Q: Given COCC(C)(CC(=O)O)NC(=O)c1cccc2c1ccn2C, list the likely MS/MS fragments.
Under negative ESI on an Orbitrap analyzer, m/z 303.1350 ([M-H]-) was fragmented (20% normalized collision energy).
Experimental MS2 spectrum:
41.9981 (3, CNO-), 59.0133 (3, C2H3O2-), 173.0713 (80, C10H9N2O-), 227.1183 (4, C14H15N2O-), 271.1082 (11, C15H15N2O3-), 303.1344 (100, C16H19N2O4-)
